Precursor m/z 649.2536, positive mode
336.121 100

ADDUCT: [2M+Na]+
FORMULA: C18H19NO4
INSTRUMENT: Bruker timsTOF Pro 2
COLLISION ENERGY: 40 eV
CCS: 231.7
